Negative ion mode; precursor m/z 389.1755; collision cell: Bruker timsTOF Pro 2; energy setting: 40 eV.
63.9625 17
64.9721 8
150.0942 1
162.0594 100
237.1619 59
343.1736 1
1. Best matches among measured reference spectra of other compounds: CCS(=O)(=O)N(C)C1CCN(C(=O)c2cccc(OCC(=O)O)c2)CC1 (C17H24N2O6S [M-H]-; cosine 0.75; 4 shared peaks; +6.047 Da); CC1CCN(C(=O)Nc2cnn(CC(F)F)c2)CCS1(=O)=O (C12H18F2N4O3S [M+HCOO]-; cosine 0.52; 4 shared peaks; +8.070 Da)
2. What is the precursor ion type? [M+HCOO]-
3. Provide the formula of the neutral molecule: C16H28N2O4S
4. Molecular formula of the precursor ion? C17H29N2O6S-
5. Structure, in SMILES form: CC1CN(C(=O)NC2CCOC3(CCCC3)C2)CC(C)S1(=O)=O
6. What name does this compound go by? 2,6-dimethyl-N-{6-oxaspiro[4.5]decan-9-yl}-1,1-dioxo-1lambda6-thiomorpholine-4-carboxamide
